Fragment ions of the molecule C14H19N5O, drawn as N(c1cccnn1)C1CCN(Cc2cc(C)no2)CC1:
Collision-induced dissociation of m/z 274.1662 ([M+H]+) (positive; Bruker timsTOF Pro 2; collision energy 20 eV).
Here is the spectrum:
{84.0807 (2) | 96.0446 (6) | 96.0809 (3) | 138.0916 (2) | 148.0871 (6) | 162.1030 (9) | 177.1025 (36) | 179.1183 (91) | 191.1294 (4) | 274.1665 (100)}
